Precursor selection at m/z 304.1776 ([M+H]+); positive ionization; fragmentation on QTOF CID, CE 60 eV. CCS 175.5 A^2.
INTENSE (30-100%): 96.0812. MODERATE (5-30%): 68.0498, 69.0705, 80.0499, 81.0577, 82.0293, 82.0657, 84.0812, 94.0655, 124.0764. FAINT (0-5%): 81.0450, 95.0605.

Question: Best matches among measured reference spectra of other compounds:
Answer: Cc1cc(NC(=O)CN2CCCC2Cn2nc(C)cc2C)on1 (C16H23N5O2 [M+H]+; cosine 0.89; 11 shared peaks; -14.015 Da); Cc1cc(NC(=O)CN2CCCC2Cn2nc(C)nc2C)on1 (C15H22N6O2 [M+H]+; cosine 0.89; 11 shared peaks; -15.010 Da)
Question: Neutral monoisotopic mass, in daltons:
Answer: 303.1695
Question: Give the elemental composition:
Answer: C15H21N5O2
Question: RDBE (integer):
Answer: 8
Question: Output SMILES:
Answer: Cc1cnn(CC2CCCN2CC(=O)Nc2cc(C)no2)c1
